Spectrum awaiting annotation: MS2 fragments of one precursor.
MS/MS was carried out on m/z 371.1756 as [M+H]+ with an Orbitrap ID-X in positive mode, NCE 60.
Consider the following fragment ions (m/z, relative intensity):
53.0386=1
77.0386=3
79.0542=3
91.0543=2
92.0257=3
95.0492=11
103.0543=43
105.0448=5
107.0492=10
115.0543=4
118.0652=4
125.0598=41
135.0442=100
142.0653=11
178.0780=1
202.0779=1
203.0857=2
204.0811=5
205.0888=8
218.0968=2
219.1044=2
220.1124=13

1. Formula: C24H22N2O2
2. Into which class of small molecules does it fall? Indoles and derivatives
3. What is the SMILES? COc1cccc(C(=O)NCC(c2ccccc2)c2c[nH]c3ccccc23)c1
4. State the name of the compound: N-[2-(1H-indol-3-yl)-2-phenylethyl]-3-methoxybenzamide
